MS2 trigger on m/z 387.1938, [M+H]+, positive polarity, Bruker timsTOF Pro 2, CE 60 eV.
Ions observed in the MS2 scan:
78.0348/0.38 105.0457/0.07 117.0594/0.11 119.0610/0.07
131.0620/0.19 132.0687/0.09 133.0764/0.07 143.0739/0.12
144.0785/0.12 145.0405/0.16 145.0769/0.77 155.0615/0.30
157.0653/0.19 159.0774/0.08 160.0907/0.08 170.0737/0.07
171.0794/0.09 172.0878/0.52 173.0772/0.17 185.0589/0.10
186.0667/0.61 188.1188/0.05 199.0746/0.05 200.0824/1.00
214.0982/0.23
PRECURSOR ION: C22H23N6O+
FORMULA: C22H22N6O
GROUPS: amide, benzene ring, pyridine, imidazole, pyrazole
SMILES: c1(CC)c(C(=O)Nc2cccc(-c3nccn3CC)c2)cnn1-c1ccccn1
